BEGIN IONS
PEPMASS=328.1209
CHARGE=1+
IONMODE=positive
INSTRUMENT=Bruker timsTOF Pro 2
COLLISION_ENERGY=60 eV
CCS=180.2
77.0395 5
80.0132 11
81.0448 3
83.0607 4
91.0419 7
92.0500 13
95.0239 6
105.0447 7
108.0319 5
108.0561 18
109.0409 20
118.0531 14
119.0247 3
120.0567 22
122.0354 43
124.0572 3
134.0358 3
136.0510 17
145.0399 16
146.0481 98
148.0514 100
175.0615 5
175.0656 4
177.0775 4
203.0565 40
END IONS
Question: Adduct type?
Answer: [M+H]+
Question: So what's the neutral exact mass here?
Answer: 327.1132
Question: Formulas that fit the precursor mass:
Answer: C11H17F4N5S (-1.4 ppm), C16H14FN5O2 (+1.4 ppm), C10H20Cl2FN7 (-1.5 ppm), C12H22FNO6S (-4.8 ppm), C13H24ClFNO3P (-9.2 ppm); 49 CHNOPSFCl formulas within 10 ppm
Question: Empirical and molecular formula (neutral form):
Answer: C16H14FN5O2
Question: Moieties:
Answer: amide, benzene ring, pyrazole, aryl fluoride
Question: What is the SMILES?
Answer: Cc1ccc(F)c(NC(=O)c2cnn(-c3ccc(=O)[nH]n3)c2C)c1
Question: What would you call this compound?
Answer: N-(2-fluoro-5-methylphenyl)-5-methyl-1-(6-oxo-1,6-dihydropyridazin-3-yl)-1H-pyrazole-4-carboxamide
